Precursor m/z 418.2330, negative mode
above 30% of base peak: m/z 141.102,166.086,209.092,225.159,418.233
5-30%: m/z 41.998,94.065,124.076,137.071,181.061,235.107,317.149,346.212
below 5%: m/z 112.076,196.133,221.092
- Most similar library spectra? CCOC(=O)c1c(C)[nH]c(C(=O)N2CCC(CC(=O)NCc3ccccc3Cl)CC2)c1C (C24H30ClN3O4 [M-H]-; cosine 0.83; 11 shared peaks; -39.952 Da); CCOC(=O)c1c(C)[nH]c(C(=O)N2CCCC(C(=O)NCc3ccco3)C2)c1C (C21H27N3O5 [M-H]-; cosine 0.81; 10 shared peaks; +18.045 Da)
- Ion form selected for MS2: [M-H]-
- Identify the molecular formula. C22H33N3O5
- The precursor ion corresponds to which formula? C22H32N3O5-
- Annotated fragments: 317.149 C17H21N2O4-; 235.107 C12H15N2O3-; 225.159 C12H21N2O2-; 209.092 C10H13N2O3-; 166.086 C9H12NO2-; 141.102 C7H13N2O-; 137.071 C7H9N2O-; 41.998 CNO-
- SMILES: CCOC(=O)c1c(C)[nH]c(C(=O)N2CCC(CC(=O)NCC3CCCO3)CC2)c1C
- Instrument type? Orbitrap ID-X
- Collision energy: NCE 45%
